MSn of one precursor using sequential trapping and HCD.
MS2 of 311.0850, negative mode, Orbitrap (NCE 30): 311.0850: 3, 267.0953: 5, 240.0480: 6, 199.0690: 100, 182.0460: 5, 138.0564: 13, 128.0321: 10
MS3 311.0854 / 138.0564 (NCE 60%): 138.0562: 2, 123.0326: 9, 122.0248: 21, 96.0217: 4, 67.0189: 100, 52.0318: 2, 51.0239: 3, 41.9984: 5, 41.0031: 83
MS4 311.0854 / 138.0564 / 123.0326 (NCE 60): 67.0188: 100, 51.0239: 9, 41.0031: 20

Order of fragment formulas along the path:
C14H13F2N2O4-, minus C7H5F2NO2 gives C7H8NO2-, minus CH3 gives C6H5NO2-
Q: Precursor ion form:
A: [M-H]-
Q: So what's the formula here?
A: C14H14F2N2O4
Q: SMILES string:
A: CN(CC(=O)Nc1cc(F)cc(F)c1)C(=O)C1CC1C(=O)O
